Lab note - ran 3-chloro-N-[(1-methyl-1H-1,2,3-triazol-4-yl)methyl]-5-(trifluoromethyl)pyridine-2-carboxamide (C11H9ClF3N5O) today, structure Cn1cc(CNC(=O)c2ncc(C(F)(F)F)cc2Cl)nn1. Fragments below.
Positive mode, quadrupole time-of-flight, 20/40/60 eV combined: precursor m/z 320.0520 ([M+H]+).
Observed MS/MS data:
ms2 = {
    320.052: 1.00,
    179.983: 0.56,
    225.004: 0.35,
    207.978: 0.21,
    111.056: 0.10,
    159.977: 0.09,
    250.036: 0.09,
    181.999: 0.08,
    274.036: 0.08,
    86.061: 0.07,
    206.994: 0.07,
    292.046: 0.06
}
